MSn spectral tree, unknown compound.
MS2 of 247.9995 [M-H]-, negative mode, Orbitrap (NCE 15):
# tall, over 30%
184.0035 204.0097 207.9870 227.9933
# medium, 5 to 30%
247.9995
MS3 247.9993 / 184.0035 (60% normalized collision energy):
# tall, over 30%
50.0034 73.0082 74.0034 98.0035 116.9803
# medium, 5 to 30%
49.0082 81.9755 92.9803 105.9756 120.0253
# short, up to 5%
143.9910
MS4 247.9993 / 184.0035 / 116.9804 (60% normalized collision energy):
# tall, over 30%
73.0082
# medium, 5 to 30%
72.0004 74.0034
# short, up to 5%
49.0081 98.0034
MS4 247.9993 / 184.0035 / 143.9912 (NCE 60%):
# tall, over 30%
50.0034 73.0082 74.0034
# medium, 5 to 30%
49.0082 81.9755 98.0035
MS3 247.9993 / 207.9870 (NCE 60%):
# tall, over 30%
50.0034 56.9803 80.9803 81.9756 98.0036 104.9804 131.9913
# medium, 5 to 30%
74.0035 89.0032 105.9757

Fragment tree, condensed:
C9H5F3NO2S-, minus CHFO2 gives C8H4F2NS-, minus CH3F2N gives C7HS-
C9H5F3NO2S-, minus CHFO2 gives C8H4F2NS-, minus F2H2 gives C8H2NS-
C9H5F3NO2S-, minus F2H2 gives C9H3FNO2S-
{"formula": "C9H6F3NO2S", "smiles": "O=C(O)c1cc2sccc2n1CC(F)(F)F", "name": "4-(2,2,2-trifluoroethyl)-4H-thieno[3,2-b]pyrrole-5-carboxylic acid"}
